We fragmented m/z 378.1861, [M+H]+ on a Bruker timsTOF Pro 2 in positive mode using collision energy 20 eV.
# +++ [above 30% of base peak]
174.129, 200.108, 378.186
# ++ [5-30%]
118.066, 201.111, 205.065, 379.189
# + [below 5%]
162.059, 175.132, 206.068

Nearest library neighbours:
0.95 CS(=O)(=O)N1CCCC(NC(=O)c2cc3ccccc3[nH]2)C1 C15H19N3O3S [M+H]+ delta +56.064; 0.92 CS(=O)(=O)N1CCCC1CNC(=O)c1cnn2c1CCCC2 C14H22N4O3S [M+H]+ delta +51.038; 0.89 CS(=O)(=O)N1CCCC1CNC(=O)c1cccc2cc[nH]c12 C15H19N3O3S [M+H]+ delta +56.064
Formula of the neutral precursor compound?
C19H27N3O3S
Groups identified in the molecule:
amide, sulfonamide, benzene ring, indole, piperidine
Give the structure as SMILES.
CC(C)(C)c1ccc2cc(C(=O)NC3CCCN(S(C)(=O)=O)C3)[nH]c2c1
